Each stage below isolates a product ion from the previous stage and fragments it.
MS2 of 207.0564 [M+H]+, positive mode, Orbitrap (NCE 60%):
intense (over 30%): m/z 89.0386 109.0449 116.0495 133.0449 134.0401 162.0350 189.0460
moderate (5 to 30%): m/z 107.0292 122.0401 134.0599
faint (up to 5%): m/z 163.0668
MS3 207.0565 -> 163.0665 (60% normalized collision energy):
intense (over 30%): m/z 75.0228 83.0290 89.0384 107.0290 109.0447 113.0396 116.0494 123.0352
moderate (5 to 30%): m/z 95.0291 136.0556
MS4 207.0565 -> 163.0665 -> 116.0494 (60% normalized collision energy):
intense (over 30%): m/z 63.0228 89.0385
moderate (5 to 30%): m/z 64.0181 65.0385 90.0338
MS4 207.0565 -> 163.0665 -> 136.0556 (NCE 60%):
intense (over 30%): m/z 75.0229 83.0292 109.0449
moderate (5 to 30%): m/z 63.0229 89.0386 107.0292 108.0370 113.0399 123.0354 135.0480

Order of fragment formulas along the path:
C10H8FN2O2+ -(CO2)-> C9H8FN2+ -(CH2FN)-> C8H6N+
C10H8FN2O2+ -(CO2)-> C9H8FN2+ -(CHN)-> C8H7FN+
Q: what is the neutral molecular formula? C10H7FN2O2. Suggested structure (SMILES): c1cccc(-c2[nH]ncc2C(=O)O)c1F. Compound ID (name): 3-(2-FLUOROPHENYL)-1H-PYRAZOLE-4-CARBOXYLIC ACID.
